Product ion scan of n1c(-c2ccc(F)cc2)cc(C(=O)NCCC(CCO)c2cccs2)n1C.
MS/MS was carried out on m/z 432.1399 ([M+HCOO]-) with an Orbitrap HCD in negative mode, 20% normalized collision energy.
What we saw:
386.133:100[C20H21FN3O2S-] 210.058:6 44.998:6
